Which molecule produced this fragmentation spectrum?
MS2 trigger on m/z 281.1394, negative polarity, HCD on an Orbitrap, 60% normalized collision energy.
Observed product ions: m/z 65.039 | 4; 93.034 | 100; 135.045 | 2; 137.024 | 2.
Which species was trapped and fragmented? [M-H]-
Which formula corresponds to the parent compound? C15H22O5
Candidate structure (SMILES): CC(C)(O)CCCC(C)(O)c1ccc(C(=O)O)cc1O
Chemical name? Hydroxysydonic acid
